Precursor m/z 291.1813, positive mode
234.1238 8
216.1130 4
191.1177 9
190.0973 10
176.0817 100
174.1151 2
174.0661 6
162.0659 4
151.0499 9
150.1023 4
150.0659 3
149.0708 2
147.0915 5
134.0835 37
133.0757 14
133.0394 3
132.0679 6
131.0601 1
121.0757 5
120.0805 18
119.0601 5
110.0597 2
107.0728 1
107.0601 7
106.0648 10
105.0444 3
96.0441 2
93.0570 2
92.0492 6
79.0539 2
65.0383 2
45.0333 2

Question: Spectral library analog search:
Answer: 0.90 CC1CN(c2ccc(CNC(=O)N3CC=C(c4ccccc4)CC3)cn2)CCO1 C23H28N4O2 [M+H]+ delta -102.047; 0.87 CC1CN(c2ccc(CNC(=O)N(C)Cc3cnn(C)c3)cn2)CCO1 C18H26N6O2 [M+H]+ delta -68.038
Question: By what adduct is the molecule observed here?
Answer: [M+H]+
Question: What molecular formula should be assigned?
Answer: C15H22N4O2
Question: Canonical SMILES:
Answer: CC1CN(c2ccc(CNC(=O)NC3CC3)cn2)CCO1
Question: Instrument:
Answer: Orbitrap ID-X
Question: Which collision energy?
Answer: NCE 60
